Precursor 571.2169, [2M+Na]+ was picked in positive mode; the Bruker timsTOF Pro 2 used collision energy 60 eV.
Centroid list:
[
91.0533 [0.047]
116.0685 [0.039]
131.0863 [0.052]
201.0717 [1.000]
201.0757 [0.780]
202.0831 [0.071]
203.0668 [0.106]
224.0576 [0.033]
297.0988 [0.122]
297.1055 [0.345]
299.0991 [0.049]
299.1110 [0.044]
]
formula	C15H18N2OS
fragments	91.0533 C7H7+
groups	amide, primary amine, benzene ring, thiophene
smiles	C(NC(=O)CN)(c1ccc(CC)cc1)c1cccs1
